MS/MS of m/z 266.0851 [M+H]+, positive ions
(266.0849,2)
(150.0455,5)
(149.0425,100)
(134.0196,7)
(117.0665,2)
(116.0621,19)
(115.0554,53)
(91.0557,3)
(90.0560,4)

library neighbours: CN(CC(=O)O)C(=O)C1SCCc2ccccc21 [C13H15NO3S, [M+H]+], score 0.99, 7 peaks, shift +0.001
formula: C13H15NO3S
fragments: 149.0425 C9H9S+, 134.0196 C8H6S+, 115.0554 C9H7+, 90.0560 C3H8NO2+
groups: carboxylic acid; amide; thioether; benzene ring
name: (2R)-2-[(3,4-dihydro-1H-2-benzothiopyran-1-yl)formamido]propanoic acid
smiles: CC(NC(=O)C1SCCc2ccccc21)C(=O)O
instrument: Bruker timsTOF Pro 2
collision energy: stepped 20/40/60 eV
ccs: 155.0
